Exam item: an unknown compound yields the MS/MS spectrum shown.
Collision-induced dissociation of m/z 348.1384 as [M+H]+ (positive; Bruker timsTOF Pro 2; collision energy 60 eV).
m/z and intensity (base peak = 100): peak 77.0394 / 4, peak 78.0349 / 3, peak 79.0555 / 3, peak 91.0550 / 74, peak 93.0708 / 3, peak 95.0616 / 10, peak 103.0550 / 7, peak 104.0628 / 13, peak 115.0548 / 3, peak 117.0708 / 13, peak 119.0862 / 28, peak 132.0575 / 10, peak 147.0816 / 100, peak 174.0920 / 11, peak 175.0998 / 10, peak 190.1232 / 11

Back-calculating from [M+H]+, 348.1384 - 1.0073 yields a neutral mass of 347.1311 Da.
Note: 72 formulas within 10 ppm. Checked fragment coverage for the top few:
C10H21N9OS2 +0.2 ppm, 100%
C17H19ClFN5 -0.5 ppm, 100%
C17H21N3O3S +2.2 ppm, 100%
Both C17H21N3O3S and C10H21N9OS2 annotate the same product ions, yet the formula is C17H21N3O3S (+2.2 ppm, RDBE 9).
Peak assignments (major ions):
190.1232 C12H16NO+, loss of C5H6N2O2S
174.0920 C11H12NO+, loss of C6H10N2O2S
147.0816 C10H11O+, loss of C7H11N3O2S
119.0862 C9H11+, loss of C8H11N3O3S
117.0708 C9H9+, loss of C8H13N3O3S
104.0628 C8H8+, loss of C9H14N3O3S
91.0550 C7H7+, loss of C10H15N3O3S; benzyl/tropylium
ID: CC(C)c1ccc(C(=O)NCCS(=O)(=O)Nc2ccccn2)cc1  FORMULA: C17H21N3O3S
